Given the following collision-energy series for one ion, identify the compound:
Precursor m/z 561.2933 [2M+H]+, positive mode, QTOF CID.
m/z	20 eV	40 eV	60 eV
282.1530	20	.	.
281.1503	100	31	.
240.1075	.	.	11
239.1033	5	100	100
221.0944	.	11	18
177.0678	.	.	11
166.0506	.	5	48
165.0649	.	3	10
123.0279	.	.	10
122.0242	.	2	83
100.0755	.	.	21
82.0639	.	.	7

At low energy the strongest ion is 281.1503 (C14H21N2O4+), but at high energy 239.1033 (C11H15N2O4+) outgrows it.
{"fragments": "281.1503 C14H21N2O4+; 239.1033 C11H15N2O4+; 177.0678 C9H9N2O2+; 166.0506 C8H8NO3+; 122.0242 C6H4NO2+; 100.0755 C5H10NO+", "formula": "C14H20N2O4", "smiles": "CC(C)OCC1CN(C(=O)c2cc[nH]c(=O)c2)CCO1", "name": "4-{2-[(propan-2-yloxy)methyl]morpholine-4-carbonyl}-1,2-dihydropyridin-2-one"}
